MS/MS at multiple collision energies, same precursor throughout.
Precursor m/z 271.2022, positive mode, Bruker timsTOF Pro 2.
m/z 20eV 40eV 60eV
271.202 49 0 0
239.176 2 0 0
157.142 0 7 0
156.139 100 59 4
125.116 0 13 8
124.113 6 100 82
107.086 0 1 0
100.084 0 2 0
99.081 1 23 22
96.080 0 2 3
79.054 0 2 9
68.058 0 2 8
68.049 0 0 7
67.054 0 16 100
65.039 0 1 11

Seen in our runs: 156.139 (C9H18NO+) tops the low-energy scan, 67.054 (C5H7+) tops the high-energy scan.
Adduct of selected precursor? [M+H]+. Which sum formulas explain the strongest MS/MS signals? 156.139 C9H18NO+, 124.113 C8H14N+, 99.081 C6H11O+, 67.054 C5H7+, 65.039 C5H5+. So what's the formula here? C14H26N2O3. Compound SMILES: CCC(NC1CCCC1OC)C(=O)N1CCOCC1.
